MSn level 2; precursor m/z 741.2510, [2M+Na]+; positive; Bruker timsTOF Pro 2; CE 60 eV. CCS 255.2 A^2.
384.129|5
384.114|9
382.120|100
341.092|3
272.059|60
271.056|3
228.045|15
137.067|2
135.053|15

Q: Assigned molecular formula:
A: C18H21N3O3S
Q: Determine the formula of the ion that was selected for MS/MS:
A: C36H42N6NaO6S2+
Q: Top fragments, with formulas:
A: 382.120 C18H21N3NaO3S+; 228.045 C11H11NNaOS+; 135.053 C5H8N2NaO+
Q: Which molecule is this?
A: 1-(2-{[(3,5-dimethyl-1,2-oxazol-4-yl)methyl]sulfanyl}benzoyl)pyrrolidine-3-carboxamide
Q: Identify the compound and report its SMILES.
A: Cc1noc(C)c1CSc1ccccc1C(=O)N1CCC(C(N)=O)C1
